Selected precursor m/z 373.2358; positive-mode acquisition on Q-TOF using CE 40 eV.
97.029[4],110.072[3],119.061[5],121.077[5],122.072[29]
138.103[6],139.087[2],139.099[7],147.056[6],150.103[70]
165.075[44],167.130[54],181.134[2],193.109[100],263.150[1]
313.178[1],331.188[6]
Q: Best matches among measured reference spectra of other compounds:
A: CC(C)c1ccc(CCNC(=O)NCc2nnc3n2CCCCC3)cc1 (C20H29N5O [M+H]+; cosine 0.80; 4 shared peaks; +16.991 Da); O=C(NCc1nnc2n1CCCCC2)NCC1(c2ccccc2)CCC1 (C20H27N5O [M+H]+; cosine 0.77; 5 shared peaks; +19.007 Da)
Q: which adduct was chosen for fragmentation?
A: [M+H]+
Q: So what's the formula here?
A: C19H28N6O2
Q: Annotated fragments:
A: 331.188 C16H23N6O2+, 193.109 C9H13N4O+, 167.130 C8H15N4+, 150.103 C8H12N3+, 147.056 C8H7N2O+, 139.099 C6H11N4+, 138.103 C7H12N3+, 122.072 C6H8N3+
Q: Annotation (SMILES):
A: CC(C)n1nccc1C1OCCC1C(=O)NCc1nnc(C2CCC2)n1C
